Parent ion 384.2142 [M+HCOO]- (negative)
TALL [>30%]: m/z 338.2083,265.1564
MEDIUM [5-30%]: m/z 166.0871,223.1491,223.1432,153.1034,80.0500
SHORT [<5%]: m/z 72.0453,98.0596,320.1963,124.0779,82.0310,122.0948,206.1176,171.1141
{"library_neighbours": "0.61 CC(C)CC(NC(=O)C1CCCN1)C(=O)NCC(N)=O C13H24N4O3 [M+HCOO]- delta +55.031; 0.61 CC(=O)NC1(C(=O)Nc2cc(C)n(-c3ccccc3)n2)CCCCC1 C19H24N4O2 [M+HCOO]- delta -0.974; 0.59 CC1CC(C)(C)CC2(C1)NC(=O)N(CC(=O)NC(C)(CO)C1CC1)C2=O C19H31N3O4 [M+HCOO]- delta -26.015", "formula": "C17H29N3O4", "fragments": "338.2083 C17H28N3O4-, 265.1564 C14H21N2O3-, 166.0871 C9H12NO2-", "smiles": "CNC(=O)CC1(O)CCCN(C(=O)C2(NC(C)=O)CCCCC2)C1", "instrument": "Bruker timsTOF Pro 2", "collision_energy": "stepped 20/40/60 eV", "ccs": "185.7"}
